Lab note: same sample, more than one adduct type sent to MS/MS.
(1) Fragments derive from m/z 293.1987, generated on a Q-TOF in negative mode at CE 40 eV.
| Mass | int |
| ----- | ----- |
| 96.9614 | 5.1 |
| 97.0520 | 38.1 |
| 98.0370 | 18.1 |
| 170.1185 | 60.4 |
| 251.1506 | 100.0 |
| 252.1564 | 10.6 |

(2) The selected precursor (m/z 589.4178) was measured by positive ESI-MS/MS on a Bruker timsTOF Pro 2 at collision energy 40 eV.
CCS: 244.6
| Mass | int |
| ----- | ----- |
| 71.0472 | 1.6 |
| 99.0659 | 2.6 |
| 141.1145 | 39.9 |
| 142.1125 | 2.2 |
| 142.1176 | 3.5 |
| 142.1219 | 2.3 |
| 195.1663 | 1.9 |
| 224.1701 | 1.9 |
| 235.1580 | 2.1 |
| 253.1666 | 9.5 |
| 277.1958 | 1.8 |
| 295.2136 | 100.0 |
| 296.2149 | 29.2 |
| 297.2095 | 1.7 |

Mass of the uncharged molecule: 294.2060 from 293.1987 as [M-H]-; 294.2053 from 589.4178 as [2M+H]+.
formula: C15H26N4O2
fragments: from the [2M+H]+ precursor, 295.2136 C15H27N4O2+; 253.1666 C12H21N4O2+; 141.1145 C6H13N4+
smiles: CC(C)C1OCCCC1C(=O)NCc1nncn1C(C)C
name: 2-(propan-2-yl)-N-{[4-(propan-2-yl)-4H-1,2,4-triazol-3-yl]methyl}oxane-3-carboxamide
